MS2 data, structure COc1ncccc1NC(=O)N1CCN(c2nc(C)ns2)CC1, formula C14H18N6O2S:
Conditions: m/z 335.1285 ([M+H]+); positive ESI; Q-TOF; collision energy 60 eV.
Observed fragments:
abundant [over 30%]: m/z 101.017 [C3H5N2S+]; 136.028
less abundant [5 to 30%]: m/z 74.006; 91.030 [C5H3N2+]; 92.038 [C5H4N2+]; 95.061 [C5H7N2+]; 119.025 [C6H3N2O+]; 127.033 [C5H7N2S+]; 142.044 [C5H8N3S+]; 143.028; 151.051 [C7H7N2O2+]; 185.086 [C7H13N4S+]
